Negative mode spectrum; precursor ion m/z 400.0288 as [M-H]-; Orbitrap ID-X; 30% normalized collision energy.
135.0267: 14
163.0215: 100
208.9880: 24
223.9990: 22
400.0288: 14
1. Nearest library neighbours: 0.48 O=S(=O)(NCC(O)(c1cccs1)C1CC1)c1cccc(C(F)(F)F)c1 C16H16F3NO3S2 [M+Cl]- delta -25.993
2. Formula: C17H14F3NO3S2
3. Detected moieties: sulfonamide, benzene ring, furan, thiophene, trifluoromethyl
4. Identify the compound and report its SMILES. FC(F)(F)c1cccc(S(=O)(=O)NCC(c2ccsc2)c2ccco2)c1
